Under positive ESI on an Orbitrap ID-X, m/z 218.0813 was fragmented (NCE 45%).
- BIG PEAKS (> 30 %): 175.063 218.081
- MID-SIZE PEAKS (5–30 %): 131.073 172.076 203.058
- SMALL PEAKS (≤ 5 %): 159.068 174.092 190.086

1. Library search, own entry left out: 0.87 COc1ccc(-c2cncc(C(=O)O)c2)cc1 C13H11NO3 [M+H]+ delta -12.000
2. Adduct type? [M+H]+
3. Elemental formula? C12H11NO3
4. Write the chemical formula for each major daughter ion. 203.058 C11H9NO3+, 175.063 C10H9NO2+, 172.076 C11H10NO+, 159.068 C10H9NO+, 131.073 C9H9N+
5. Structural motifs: carboxylic acid; methoxy; benzene ring; pyridine
6. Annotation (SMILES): COc1ccc2nc(C)cc(C(=O)O)c2c1
